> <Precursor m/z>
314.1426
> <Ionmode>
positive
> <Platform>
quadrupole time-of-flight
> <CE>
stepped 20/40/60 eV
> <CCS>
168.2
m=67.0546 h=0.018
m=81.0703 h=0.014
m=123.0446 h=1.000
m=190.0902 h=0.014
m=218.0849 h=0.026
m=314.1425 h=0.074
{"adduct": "[M+H]+", "formula": "C15H23NO4S", "groups": "amide, sulfone, furan", "smiles": "c1(C(=O)N(C)C2CCCCC2S(C)(=O)=O)oc(C)cc1C"}
